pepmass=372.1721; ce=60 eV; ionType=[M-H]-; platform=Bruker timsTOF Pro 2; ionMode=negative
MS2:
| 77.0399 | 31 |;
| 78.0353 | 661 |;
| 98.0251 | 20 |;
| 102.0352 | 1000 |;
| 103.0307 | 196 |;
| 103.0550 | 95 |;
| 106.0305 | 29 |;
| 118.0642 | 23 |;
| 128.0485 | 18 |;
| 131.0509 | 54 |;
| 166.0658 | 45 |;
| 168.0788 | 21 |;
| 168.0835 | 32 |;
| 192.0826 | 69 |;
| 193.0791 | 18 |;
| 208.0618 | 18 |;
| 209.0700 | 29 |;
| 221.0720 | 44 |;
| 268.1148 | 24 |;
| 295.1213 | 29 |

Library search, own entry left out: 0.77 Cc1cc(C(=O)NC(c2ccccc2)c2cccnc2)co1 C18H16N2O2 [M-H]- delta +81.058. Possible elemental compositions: C15H25ClFN7O (+0.2 ppm), C23H23N3O2 (+0.9 ppm), C13H29F2N5OS2 (+3.3 ppm), C16H28FN5S2 (+6.3 ppm), C12H23N9O5 (-7.6 ppm); 69 CHNOPSFCl formulas within 10 ppm. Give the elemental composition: C23H23N3O2. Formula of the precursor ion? C23H22N3O2-. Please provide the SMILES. CC(=O)NC(Cc1ccccc1)C(=O)NC(c1ccccc1)c1cccnc1.
